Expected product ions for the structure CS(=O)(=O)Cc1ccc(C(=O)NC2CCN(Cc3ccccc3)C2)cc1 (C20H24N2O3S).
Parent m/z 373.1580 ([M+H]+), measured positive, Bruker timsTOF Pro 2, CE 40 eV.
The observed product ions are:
strong (>30%): 91.055 [C7H7+] 118.042 [C8H6O+] 294.173 [C19H22N2O+]
medium (5-30%): 160.113 [C11H14N+] 197.027 [C9H9O3S+]
weak (<5%): 68.050 [C4H6N+] 90.047 [C7H6+] 159.104 [C11H13N+] 175.123 [C11H15N2+] 202.110 [C12H14N2O+] 203.117 [C12H15N2O+] 373.158 [C20H25N2O3S+]
CCS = 198.2
